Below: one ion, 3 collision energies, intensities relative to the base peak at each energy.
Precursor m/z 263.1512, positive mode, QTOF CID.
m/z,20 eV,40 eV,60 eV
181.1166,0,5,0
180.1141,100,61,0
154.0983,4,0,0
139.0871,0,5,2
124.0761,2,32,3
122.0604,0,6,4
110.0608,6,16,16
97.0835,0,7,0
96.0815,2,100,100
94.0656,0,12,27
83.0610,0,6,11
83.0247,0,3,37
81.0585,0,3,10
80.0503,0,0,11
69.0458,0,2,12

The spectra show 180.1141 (C9H14N3O+) as the strongest signal at low energy, with 96.0815 (C6H10N+) taking its place at high energy.
1. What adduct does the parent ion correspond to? [M+H]+
2. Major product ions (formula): 180.1141 C9H14N3O+, 124.0761 C7H10NO+, 110.0608 C6H8NO+, 96.0815 C6H10N+, 94.0656 C6H8N+, 83.0610 C4H7N2+, 83.0247 C3H3N2O+, 81.0585 C5H7N+
3. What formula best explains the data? C13H18N4O2
4. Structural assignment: Cc1noc(C2CCN(C(C)c3ncc(C)o3)C2)n1
